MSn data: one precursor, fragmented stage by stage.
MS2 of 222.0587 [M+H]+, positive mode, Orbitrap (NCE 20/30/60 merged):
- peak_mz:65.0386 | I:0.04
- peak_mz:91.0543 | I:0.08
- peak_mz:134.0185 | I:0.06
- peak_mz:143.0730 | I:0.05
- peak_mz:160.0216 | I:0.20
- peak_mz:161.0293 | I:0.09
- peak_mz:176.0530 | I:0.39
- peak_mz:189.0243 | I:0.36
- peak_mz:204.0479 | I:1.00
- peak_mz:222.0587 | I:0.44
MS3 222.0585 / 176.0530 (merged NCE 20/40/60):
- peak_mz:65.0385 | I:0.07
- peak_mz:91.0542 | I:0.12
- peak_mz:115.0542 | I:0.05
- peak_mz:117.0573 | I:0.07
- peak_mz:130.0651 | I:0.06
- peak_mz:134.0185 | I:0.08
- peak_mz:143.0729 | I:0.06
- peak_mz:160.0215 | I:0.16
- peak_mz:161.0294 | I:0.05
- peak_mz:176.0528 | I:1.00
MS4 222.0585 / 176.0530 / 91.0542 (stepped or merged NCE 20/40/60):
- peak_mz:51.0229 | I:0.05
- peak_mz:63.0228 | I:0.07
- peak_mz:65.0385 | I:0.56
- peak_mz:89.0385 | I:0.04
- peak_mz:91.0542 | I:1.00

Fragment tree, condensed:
C11H12NO2S+, minus CH2O2 gives C10H10NS+
Question: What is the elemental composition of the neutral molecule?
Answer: C11H11NO2S
Question: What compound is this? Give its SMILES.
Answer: Cc1ccc(C)n1-c1ccsc1C(=O)O
